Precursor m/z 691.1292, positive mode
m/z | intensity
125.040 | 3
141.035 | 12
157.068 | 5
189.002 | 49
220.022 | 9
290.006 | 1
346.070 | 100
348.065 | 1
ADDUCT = [2M+H]+
FORMULA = C13H16FN3O3S2
SMILES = COc1ccc(S(=O)(=O)Nc2nnc(C(C)(C)C)s2)c(F)c1
NAME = N-(5-tert-butyl-1,3,4-thiadiazol-2-yl)-2-fluoro-4-methoxybenzene-1-sulfonamide
INSTRUMENT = Bruker timsTOF Pro 2
COLLISION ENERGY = 60 eV
CCS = 252.9
